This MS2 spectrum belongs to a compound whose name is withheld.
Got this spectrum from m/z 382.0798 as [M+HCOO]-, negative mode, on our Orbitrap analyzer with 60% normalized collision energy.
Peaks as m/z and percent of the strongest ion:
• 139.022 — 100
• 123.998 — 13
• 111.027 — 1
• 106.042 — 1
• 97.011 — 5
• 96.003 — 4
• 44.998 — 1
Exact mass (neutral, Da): 337.0806. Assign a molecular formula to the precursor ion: C17H20NO5S2-. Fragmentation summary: 97.011 C5H5S-; 96.003 C5H4S-. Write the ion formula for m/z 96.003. C5H4S-. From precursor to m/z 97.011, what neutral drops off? C12H15NO5S. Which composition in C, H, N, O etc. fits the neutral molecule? C16H19NO3S2. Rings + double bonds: 8. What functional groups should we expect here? ketone; sulfonamide; benzene ring; thiophene. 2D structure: CC(=O)c1ccc(CCNS(=O)(=O)Cc2cccc(C)c2)s1. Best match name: N-(2-(5-acetylthiophen-2-yl)ethyl)-1-(m-tolyl)methanesulfonamide.
